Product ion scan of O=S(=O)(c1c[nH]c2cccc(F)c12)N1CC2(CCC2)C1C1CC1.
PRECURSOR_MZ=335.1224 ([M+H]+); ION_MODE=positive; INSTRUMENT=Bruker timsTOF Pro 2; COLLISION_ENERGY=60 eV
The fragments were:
"m/z (Th)","Intensity"
"150.035","100"
"134.041","31"
"123.025","5"
"122.041","8"
"107.030","11"
"102.034","2"
"95.030","6"
"93.070","5"
"91.055","3"
"79.055","4"
"77.039","5"
